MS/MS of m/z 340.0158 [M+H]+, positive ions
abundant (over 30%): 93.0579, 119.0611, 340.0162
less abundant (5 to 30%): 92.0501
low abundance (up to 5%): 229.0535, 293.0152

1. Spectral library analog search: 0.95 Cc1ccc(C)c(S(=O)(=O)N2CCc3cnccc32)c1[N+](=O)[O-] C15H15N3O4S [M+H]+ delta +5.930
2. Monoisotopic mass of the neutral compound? 339.0081
3. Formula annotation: C13H10ClN3O4S
4. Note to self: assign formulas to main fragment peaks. 119.0611 C7H7N2+, 93.0579 C6H7N+, 92.0501 C6H6N+
5. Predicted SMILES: O=[N+]([O-])c1ccc(Cl)cc1S(=O)(=O)N1CCc2cnccc21
6. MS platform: Bruker timsTOF Pro 2
7. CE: stepped 20/40/60 eV
8. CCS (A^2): 170.1
